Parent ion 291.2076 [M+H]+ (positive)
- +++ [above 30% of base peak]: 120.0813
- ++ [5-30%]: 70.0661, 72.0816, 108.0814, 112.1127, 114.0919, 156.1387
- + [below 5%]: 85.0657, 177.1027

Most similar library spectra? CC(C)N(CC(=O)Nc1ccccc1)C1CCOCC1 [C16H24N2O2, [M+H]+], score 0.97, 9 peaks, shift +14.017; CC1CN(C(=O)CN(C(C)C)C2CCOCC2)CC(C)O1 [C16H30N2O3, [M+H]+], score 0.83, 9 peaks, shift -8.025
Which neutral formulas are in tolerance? C14H27FN2O3 (-0.9 ppm), C17H26N2O2 (+3.1 ppm), C14H30N2O2S (-8.5 ppm); 9 CHNOPSFCl formulas within 10 ppm
Which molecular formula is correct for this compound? C17H26N2O2
Loss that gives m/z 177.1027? C7H14O
Assigned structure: Cc1ccc(NC(=O)CN(C(C)C)C2CCOCC2)cc1
Instrument: Bruker timsTOF Pro 2
Which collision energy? 40 eV
CCS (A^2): 173.2
